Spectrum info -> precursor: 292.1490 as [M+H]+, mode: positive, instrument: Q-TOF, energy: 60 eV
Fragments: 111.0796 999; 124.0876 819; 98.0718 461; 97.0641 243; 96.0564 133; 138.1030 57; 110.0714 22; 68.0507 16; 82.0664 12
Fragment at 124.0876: C6H10N3+. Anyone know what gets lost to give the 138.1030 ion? C8H10OS. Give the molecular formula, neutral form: C15H21N3OS. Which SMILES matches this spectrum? CCCn1c(C)nnc1CS(=O)c1cc(C)ccc1C.
